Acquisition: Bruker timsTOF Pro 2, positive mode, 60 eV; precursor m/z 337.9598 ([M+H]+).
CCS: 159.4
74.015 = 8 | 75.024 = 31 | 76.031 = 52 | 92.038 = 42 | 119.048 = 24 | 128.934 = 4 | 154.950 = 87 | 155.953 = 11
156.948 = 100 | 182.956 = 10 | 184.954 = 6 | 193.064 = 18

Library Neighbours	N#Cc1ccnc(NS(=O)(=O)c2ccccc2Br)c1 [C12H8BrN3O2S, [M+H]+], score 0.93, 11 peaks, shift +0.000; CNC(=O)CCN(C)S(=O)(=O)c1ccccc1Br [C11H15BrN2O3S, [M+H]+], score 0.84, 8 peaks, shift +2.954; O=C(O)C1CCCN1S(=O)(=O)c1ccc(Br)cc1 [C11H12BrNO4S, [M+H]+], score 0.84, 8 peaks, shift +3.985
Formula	C12H8BrN3O2S
Groups	nitrile, sulfonamide, benzene ring, pyridine, aryl bromide
Smiles	N#Cc1cccnc1NS(=O)(=O)c1ccccc1Br
